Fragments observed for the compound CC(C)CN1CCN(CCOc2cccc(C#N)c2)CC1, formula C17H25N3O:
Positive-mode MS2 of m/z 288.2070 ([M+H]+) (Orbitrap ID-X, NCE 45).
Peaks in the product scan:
44.0495 (499), 56.0495 (367), 57.0699 (818), 70.0651 (609), 84.0682 (176), 84.0807 (358), 85.0760 (266), 86.0838 (284), 99.0916 (999), 100.1120 (713), 112.1120 (241), 113.1073 (244), 189.1023 (893), 201.1022 (221), 232.1446 (878), 288.2073 (303)
